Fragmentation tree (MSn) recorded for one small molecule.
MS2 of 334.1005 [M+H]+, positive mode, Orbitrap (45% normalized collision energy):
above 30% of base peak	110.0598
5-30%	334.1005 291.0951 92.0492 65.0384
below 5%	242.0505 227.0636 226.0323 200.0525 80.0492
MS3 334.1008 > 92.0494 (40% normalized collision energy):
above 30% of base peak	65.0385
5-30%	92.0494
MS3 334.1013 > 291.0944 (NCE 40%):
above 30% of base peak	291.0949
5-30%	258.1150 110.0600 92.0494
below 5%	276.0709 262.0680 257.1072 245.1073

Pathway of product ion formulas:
C19H16N3OS+ -(C13H10N2OS)-> C6H6N+
C19H16N3OS+ -(CHNO)-> C18H15N2S+
formula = C19H15N3OS
name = 7-(4-METHYLPHENYL)-3-[(PYRIDIN-2-YL)METHYL]-3H,4H-THIENO[3,2-D]PYRIMIDIN-4-ONE
smiles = Cc1ccc(-c2csc3c(=O)n(Cc4ccccn4)cnc23)cc1
